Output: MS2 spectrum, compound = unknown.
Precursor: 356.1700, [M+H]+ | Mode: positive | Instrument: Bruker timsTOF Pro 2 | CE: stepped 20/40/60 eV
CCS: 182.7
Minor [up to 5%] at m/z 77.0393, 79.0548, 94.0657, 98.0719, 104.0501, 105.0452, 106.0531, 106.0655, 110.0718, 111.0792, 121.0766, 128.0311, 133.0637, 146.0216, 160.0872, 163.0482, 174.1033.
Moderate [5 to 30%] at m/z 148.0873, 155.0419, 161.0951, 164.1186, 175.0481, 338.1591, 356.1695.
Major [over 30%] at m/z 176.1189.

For [M+H]+ the neutral molecule weighs 356.1700 - 1.0073 = 355.1627.
Of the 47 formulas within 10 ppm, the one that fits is C16H20F3N5O (+2.1 ppm, RDBE 8).
Sub-formulas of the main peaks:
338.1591 C16H19F3N5+, loss of water (H2O)
175.0481 C7H6F3N2+, loss of C9H15N3O
164.1186 C9H14N3+, loss of C7H7F3N2O
155.0419 C7H5F2N2+, loss of C9H16FN3O
148.0873 C8H10N3+, loss of C8H11F3N2O
Answer: C16H20F3N5O, CCc1nnc(C2CC(O)C(CNc3cccc(C(F)(F)F)n3)C2)[nH]1
